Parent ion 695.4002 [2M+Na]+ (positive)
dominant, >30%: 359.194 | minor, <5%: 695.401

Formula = C18H28N2O4
Rdbe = 6
Instrument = Bruker timsTOF Pro 2
Collision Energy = 20/40/60 eV combined
Ccs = 278.7
